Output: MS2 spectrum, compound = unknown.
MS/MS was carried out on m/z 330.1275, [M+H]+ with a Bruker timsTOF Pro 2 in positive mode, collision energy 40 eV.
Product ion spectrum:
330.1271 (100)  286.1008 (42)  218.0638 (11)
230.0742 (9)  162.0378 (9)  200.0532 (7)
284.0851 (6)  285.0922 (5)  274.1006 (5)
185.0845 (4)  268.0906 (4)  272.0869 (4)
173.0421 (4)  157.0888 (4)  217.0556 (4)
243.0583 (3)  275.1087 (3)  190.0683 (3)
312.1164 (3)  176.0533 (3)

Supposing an [M+H]+ ion, M works out to 330.1275 - 1.0073 = 329.1202 Da.
Searched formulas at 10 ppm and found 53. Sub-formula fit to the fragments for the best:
C8H21FN7O2PS +1.0 ppm, 97%
C17H19N3O2S +1.3 ppm, 100%
C10H16FN9OS +6.0 ppm, 100%
C8H18F2N7O3P +7.7 ppm, 92%
Parsimony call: C17H19N3O2S (+1.3 ppm, RDBE 10) beats C10H16FN9OS, which covers the fragments equally but needs more heteroatom kinds.
The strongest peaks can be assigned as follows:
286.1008 C15H16N3OS+, loss of C2H4O
284.0851 C15H14N3OS+, loss of C2H6O
274.1006 C14H16N3OS+, loss of C3H4O
272.0869 C14H14N3OS+, loss of C3H6O
268.0906 C15H14N3S+, loss of C2H6O2
230.0742 C12H12N3S+, loss of C5H8O2
200.0532 C12H10NS+, loss of C5H10N2O2
Fragment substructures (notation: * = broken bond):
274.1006 *Cc1cc(-c2csc(N3CCOCC3)n2)ccc1N*
With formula C17H19N3O2S, the structure that explains the spectrum is O=C1CCCc2cc(-c3csc(N4CCOCC4)n3)ccc2N1.
